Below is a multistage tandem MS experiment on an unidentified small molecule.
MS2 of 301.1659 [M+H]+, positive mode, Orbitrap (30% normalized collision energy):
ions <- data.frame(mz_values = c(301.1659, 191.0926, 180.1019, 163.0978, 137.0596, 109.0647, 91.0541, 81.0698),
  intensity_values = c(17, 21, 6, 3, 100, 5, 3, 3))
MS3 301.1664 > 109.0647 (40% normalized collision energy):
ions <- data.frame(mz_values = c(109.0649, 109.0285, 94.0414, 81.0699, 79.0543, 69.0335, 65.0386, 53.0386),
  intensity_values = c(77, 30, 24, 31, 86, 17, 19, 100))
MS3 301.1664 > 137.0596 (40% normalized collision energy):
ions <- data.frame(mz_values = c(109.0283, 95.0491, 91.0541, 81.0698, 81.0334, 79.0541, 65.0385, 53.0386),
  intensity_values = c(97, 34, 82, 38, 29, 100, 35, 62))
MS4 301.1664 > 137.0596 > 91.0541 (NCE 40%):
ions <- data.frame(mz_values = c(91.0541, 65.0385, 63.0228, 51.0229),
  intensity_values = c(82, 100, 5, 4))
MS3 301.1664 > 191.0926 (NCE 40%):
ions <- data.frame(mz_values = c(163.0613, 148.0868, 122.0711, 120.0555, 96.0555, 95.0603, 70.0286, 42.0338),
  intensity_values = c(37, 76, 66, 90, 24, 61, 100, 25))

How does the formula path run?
C16H21N4O2+ -(C9H12N4O)-> C7H9O+
C16H21N4O2+ -(C8H12N4)-> C8H9O2+ -(CH2O2)-> C7H7+
C16H21N4O2+ -(C7H10O)-> C9H11N4O+
{"formula": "C16H20N4O2", "smiles": "c1(C(C)C)ccoc1C(=O)N1CCN(c2cccnn2)CC1"}
